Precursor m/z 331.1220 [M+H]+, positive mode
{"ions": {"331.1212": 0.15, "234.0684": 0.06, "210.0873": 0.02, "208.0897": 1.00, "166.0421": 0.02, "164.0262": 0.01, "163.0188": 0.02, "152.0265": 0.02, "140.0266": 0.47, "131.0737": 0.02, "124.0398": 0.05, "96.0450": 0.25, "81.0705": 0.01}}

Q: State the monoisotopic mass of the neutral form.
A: 330.1135
Q: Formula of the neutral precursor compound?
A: C18H19ClN2O2
Q: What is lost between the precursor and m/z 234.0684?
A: C5H7NO
Q: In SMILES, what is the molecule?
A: Cc1cc(CC(=O)N2CC3(CCCC3)c3cccc(Cl)c32)no1
Q: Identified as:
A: 1-{7'-chloro-1',2'-dihydrospiro[cyclopentane-1,3'-indol]-1'-yl}-2-(5-methyl-1,2-oxazol-3-yl)ethan-1-one
Q: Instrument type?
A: Bruker timsTOF Pro 2
Q: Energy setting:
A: stepped 20/40/60 eV
